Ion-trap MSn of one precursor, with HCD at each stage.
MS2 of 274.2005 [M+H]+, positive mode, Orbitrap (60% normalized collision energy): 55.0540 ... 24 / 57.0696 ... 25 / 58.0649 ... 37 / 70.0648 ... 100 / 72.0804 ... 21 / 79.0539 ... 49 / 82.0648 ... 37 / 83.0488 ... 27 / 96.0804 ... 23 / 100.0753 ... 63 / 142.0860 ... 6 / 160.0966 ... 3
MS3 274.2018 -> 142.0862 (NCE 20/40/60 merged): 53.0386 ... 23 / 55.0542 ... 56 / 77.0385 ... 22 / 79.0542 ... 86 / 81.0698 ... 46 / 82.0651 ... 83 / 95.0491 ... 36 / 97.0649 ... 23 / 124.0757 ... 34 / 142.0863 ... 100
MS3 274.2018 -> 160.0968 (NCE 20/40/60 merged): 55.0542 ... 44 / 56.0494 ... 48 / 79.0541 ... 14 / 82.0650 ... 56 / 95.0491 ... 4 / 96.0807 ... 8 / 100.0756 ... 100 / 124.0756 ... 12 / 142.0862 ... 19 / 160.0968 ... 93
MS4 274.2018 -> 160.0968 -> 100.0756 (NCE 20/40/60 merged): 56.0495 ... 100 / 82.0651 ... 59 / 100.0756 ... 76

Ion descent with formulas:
C14H28NO4+ -(C7H16O2)-> C7H12NO2+
C14H28NO4+ -(C7H14O)-> C7H14NO3+ -(C2H4O2)-> C5H10NO+
Which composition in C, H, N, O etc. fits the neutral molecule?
C14H27NO4
Which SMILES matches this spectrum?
CC(C)(C)OC(=O)CC1CC(CCN)OC(C)(C)O1
